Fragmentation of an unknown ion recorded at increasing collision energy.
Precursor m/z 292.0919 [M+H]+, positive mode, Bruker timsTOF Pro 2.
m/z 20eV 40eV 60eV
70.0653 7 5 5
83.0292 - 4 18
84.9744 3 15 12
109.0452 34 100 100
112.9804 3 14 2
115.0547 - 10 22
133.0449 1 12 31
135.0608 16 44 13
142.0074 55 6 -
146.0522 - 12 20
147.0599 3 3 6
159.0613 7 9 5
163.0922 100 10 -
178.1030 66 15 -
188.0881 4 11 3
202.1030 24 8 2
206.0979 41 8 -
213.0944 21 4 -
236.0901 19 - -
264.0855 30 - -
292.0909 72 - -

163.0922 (C11H12F+) rules the low-energy spectrum, and 109.0452 (C7H6F+) rules the high-energy one.
What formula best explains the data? C14H14FN3OS. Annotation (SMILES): O=C(c1csnn1)N1CCCC1Cc1cccc(F)c1. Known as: 4-{2-[(3-fluorophenyl)methyl]pyrrolidine-1-carbonyl}-1,2,3-thiadiazole.
